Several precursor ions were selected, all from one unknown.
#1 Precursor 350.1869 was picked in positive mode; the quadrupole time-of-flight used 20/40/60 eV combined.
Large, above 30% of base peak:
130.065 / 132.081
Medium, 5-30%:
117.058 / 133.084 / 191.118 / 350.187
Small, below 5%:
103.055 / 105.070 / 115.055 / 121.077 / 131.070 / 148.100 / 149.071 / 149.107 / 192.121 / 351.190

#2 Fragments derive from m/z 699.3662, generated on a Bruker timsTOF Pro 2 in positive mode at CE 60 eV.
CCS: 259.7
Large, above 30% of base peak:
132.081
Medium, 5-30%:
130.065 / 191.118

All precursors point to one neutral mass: 349.1796 from 350.1869 as [M+H]+, 349.1795 from 699.3662 as [2M+H]+.
1. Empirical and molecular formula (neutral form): C21H23N3O2
2. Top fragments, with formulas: from the [2M+H]+ precursor, 191.118 C11H15N2O+, 132.081 C9H10N+, 130.065 C9H8N+
3. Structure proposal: CC(=O)N1CCCc2cc(NC(=O)C3Cc4ccccc4CN3)ccc21
